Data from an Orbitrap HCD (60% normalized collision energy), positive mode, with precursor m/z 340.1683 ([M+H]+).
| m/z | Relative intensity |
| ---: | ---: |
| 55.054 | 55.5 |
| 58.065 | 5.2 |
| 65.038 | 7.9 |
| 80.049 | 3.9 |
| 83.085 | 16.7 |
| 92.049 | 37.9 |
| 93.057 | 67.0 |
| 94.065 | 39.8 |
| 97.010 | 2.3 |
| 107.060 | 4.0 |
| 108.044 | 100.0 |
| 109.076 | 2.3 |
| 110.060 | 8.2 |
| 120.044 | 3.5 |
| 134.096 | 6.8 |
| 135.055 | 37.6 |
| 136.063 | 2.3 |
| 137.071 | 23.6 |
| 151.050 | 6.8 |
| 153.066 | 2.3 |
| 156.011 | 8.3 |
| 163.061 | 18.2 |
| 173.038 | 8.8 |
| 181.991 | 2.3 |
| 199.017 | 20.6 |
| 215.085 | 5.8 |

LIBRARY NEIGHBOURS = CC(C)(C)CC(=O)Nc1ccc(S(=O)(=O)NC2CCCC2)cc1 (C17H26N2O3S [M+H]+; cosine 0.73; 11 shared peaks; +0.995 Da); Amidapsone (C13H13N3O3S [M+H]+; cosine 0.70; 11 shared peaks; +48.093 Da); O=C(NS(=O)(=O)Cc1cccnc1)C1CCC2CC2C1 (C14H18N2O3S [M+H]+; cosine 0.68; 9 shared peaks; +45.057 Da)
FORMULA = C16H25N3O3S
SMILES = CC(C)NS(=O)(=O)c1ccc(NC(=O)NC2CCCCC2)cc1
